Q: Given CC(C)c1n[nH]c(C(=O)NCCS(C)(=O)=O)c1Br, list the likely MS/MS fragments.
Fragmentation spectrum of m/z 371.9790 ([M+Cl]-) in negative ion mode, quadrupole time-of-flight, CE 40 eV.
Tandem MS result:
30-100%: 186.9881 229.9937
5-30%: 63.9611 78.9179 78.9865
